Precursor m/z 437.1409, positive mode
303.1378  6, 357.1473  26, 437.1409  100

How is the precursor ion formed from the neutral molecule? [M+H]+. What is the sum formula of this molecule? C20H25ClN4O3S. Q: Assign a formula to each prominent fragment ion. 357.1473 C19H22ClN4O+, 303.1378 C16H20ClN4+. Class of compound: Piperazines. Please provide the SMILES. Cc1cnc(-c2cc(N3CCN(C(=O)CCS(C)(=O)=O)CC3)ncc2Cl)c(C)c1. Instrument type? Orbitrap ID-X. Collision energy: NCE 20%.
